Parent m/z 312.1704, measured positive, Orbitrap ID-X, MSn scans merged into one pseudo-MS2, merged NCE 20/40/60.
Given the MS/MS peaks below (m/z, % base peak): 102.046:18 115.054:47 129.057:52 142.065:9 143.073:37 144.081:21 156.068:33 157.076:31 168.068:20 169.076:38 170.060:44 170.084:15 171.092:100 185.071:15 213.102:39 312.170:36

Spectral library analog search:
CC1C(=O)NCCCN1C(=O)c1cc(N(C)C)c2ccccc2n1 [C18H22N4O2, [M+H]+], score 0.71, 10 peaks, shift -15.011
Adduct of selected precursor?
[M+H]+
Molecular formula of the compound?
C18H21N3O2
Precursor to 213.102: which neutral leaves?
C5H9NO
Structure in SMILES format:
C1CCCN1C(=O)C1CN(c2ccnc3ccccc23)CCO1
